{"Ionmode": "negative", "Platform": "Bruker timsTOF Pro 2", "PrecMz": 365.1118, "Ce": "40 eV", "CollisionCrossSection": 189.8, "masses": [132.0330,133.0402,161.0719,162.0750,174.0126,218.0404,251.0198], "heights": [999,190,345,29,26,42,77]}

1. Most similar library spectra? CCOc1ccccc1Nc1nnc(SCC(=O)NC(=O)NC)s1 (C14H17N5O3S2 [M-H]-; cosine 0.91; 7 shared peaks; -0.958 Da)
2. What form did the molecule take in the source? [M-H]-
3. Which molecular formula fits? C16H22N4O2S2
4. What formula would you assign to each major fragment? 218.0404 C10H8N3OS-
5. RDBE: 8
6. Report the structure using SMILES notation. CCOc1ccccc1Nc1nnc(SCC(=O)NC(C)(C)C)s1
7. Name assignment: N-tert-butyl-2-({5-[(2-ethoxyphenyl)amino]-1,3,4-thiadiazol-2-yl}sulfanyl)acetamide
